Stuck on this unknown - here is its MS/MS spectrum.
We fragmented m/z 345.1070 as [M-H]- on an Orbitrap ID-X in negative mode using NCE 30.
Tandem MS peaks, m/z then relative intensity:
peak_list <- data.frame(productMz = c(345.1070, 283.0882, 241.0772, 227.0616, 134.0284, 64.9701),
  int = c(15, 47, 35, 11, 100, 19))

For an [M-H]- ion, the uncharged species has mass 345.1070 + 1.0073 = 346.1143 Da.
With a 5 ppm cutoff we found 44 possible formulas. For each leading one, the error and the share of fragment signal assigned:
C10H23FN4O4S2 -0.6 ppm, 100%
C11H27N2O4PS2 -2.0 ppm, 100%
C12H27ClN2O3S2 -2.6 ppm, 100%
C13H22N4O3S2 +2.7 ppm, 100%
Rather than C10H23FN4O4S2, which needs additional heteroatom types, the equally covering C13H22N4O3S2 is selected (+2.7 ppm, RDBE 5).
What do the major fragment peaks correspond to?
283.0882 C11H15N4O3S-, loss of C2H6S
241.0772 C9H13N4O2S-, loss of C4H8OS
227.0616 C8H11N4O2S-, loss of C5H10OS
134.0284 C4H8NO2S-, loss of C9H13N3OS
64.9701 HO2S-, loss of C13H20N4OS
Candidate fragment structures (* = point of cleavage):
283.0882 *C(C)(O)CNc1ccc(S(=O)(=O)NCC2CC2)nn1
241.0772 *CNc1ccc(S(=O)(=O)NCC2CC2)nn1
227.0616 *Nc1ccc(S(=O)(=O)NCC2CC2)nn1
134.0284 *S(=O)(=O)NCC1CC1
The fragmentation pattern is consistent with CSCC(C)(O)CNc1ccc(S(=O)(=O)NCC2CC2)nn1, formula C13H22N4O3S2.
